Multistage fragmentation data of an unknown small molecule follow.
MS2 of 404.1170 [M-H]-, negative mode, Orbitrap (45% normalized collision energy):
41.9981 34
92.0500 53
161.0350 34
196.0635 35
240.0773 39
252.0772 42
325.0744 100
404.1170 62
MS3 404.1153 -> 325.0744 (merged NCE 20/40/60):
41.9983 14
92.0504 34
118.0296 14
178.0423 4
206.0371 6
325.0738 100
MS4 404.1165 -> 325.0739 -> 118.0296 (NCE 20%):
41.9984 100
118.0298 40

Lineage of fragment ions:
C23H19ClN3O2- -(C5H5N)-> C18H14ClN2O2- -(C11H10ClNO)-> C7H4NO-
Chemical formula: C23H20ClN3O2. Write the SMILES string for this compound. c1cc(C2(CNC(=O)c3ccc(NC(=O)c4ccncc4)cc3)CC2)ccc1Cl.
